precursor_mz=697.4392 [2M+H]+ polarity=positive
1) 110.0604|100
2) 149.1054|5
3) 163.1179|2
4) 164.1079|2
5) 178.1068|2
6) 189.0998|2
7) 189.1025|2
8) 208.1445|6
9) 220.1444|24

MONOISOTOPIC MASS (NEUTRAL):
348.2161
Determine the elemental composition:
C18H28N4O3
Deduce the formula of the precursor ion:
C36H57N8O6+
Can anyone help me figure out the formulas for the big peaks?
220.1444 C12H18N3O+, 208.1445 C11H18N3O+, 110.0604 C6H8NO+
Top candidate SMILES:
C(OCC1CC1)C(=O)NCC1CC(=O)N(C)C1c1c(C)nn(C)c1C
MS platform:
Bruker timsTOF Pro 2
Collision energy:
60 eV
Collision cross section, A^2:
281.1
